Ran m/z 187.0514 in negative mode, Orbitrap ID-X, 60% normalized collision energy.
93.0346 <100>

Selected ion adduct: [M-H]-
Possible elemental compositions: C10H8N2O2 (+0.5 ppm), C7H12ClF3 (+3.8 ppm), C5H11F3N2S (-4.4 ppm)
Top-ranked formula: C10H8N2O2
Precursor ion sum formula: C10H7N2O2-
Structure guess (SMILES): Nc1nccc2cc(C(=O)O)ccc12
